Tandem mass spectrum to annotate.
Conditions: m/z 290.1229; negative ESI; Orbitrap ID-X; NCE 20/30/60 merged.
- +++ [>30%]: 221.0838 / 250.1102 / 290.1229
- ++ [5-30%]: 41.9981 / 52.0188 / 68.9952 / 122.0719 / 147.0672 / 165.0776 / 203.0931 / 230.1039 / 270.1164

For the [M-H]- case the neutral comes to 290.1229 + 1.0073 = 291.1302 Da.
7 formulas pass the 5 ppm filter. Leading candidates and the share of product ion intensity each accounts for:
C9H21N7S2 +0.7 ppm, 10%
C13H22FNO3S -0.9 ppm, 13%
C11H16F3N5O -1.8 ppm, 26%
C13H20ClF2N3 -4.1 ppm, 13%
No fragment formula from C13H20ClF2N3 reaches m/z 41.9981, yet C11H16F3N5O explains it as CNO-.
Final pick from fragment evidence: C11H16F3N5O, at -1.8 ppm, RDBE 5.
Fragment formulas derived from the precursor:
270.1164 C11H14F2N5O-, loss of hydrogen fluoride (FH)
250.1102 C11H13FN5O-, loss of F2H2
230.1039 C11H12N5O-, loss of F3H3
221.0838 C10H10FN4O-, loss of CH5F2N
165.0776 C7H9N4O-, loss of C4H6F3N
52.0188 C3H2N-, loss of C8H13F3N4O
41.9981 CNO-, loss of C10H15F3N4; cyanate
Everything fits NCCC(NC(=O)c1n[nH]c2c1CNCC2)C(F)(F)F, a C11H16F3N5O molecule.
